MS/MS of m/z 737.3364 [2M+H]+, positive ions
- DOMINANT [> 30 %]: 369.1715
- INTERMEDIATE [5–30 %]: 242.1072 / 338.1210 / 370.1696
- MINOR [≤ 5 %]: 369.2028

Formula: C20H21FN4O2
Precursor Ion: C40H43F2N8O4+
Instrument: Bruker timsTOF Pro 2
Collision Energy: 20 eV
Ccs: 263.8
